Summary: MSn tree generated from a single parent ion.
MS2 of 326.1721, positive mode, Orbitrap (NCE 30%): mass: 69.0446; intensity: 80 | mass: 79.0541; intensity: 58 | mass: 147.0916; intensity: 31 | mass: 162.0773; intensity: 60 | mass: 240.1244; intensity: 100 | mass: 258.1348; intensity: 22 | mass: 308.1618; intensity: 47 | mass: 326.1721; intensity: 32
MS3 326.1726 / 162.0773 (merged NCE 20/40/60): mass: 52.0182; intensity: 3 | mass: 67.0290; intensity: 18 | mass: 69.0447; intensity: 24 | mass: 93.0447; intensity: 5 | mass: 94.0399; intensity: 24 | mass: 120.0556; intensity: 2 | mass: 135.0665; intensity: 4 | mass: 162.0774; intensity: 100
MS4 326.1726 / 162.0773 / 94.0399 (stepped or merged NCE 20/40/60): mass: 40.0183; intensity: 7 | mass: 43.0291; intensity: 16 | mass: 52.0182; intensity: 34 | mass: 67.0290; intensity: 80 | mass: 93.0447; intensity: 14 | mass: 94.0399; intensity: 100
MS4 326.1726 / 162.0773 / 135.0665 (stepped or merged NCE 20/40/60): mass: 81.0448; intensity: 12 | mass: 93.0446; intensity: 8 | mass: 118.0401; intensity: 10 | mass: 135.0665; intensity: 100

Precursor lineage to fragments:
C16H20N7O+, minus C9H12N2O gives C7H8N5+, minus C3H4N2 gives C4H4N3+
C16H20N7O+, minus C9H12N2O gives C7H8N5+, minus CHN gives C6H7N4+
Adduct: [M+H]+
Formula: C16H19N7O
Smiles: OC1CC(Cn2cccn2)CC1Nc1nccc(-n2ccnc2)n1
